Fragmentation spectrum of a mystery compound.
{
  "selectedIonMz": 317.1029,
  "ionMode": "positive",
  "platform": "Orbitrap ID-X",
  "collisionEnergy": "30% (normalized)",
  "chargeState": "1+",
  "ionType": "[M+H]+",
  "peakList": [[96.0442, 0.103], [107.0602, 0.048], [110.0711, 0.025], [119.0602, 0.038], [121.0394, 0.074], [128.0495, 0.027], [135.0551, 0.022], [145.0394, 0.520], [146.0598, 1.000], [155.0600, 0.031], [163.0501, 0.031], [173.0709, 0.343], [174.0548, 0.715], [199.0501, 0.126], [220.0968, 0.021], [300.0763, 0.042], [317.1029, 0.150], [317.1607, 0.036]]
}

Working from [M+H]+: M = 317.1029 - 1.0073 = 316.0956 Da.
Searched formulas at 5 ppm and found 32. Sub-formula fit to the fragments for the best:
C18H12N4O2 -1.3 ppm, 99%
C9H14FN8O2P -1.6 ppm, 99%
C10H14ClFN8O -2.2 ppm, 97%
C15H13FN4O3 -4.9 ppm, 99%
Equal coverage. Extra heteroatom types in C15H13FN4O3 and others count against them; C18H12N4O2 stands (-1.3 ppm, RDBE 15).
Top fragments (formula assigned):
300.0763 C18H10N3O2+, loss of ammonia (H3N)
173.0709 C10H9N2O+, loss of C8H4N2O
155.0600 C10H7N2+, loss of C8H6N2O2
145.0394 C8H5N2O+, loss of C10H8N2O
119.0602 C7H7N2+, loss of C11H6N2O2
Compound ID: N-[3-(PYRIDIN-2-YL)-1,2-OXAZOL-5-YL]QUINOLINE-2-CARBOXAMIDE; molecular formula C18H12N4O2; SMILES O=C(Nc1cc(-c2ccccn2)no1)c1ccc2ccccc2n1
